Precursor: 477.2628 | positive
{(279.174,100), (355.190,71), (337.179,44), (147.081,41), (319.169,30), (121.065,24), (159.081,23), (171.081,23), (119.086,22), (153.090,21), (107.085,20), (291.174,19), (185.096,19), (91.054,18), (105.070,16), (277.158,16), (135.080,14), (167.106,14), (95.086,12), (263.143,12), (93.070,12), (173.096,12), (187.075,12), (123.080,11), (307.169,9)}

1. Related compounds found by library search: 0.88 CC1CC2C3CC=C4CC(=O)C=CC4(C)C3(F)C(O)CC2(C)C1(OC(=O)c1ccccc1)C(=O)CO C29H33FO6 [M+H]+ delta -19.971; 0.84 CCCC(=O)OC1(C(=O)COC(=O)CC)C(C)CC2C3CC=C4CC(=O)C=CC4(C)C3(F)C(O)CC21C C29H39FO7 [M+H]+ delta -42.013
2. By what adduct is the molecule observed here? [M+H]+
3. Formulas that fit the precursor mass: C19H40F3N4O2PS (-1.4 ppm), C19H38ClN8O2P (+2.4 ppm), C23H36N6O3S (-3.0 ppm), C23H42ClN2O4P (-3.3 ppm), C27H37FO6 (-4.0 ppm); 85 CHNOPSFCl formulas within 5 ppm
4. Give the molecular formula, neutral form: C27H37FO6
5. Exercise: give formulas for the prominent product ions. 355.190 C22H27O4+; 337.179 C22H25O3+; 319.169 C22H23O2+; 147.081 C10H11O+; 121.065 C8H9O+
6. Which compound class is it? Lipids and lipid-like molecules > Steroids and steroid derivatives > Hydroxysteroids
7. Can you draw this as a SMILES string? CCCCC(=O)OC1(C(=O)CO)C(C)CC2C3CCC4=CC(=O)C=CC4(C)C3(F)C(O)CC21C
8. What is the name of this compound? Betamethasone valerate
9. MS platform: Orbitrap ID-X
10. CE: merged NCE 15/20/60
